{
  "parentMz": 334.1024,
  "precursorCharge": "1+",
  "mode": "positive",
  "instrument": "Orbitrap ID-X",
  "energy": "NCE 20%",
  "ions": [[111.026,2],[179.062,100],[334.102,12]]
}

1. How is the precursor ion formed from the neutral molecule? [M+H]+
2. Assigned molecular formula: C18H20ClNOS
3. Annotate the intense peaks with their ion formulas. 179.062 C11H12Cl+
4. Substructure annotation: amide, benzene ring, thiophene, aryl chloride
5. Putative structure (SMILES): O=C(NCCc1ccsc1)C1(c2ccc(Cl)cc2)CCCC1
